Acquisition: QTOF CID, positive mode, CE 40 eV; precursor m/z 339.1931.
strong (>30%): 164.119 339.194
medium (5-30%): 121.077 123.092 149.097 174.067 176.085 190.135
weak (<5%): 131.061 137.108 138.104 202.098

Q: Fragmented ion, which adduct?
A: [M+H]+
Q: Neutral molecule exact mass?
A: 338.1855
Q: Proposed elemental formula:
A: C18H22N6O
Q: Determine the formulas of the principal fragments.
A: 190.135 C11H16N3+, 176.085 C9H10N3O+, 164.119 C9H14N3+
Q: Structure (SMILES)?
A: CCc1cc(N2CCN(c3cccc4[nH]c(=O)[nH]c34)CC2)nc(C)n1
